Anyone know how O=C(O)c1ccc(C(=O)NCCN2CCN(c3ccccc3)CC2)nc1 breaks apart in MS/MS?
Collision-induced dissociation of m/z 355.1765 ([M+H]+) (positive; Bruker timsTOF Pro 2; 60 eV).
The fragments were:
78.0347:6[C5H4N+] 94.0297:6[C5H4NO+] 103.0299:9[C6H3N2+] 104.0510:4[C7H6N+] 105.0460:4[C6H5N2+] 120.0817:5[C8H10N+] 122.0246:98[C6H4NO2+] 132.0816:2[C9H10N+] 140.0355:10 149.0354:100[C7H5N2O2+] 150.0194:7[C7H4NO3+] 193.0620:17[C9H9N2O3+]
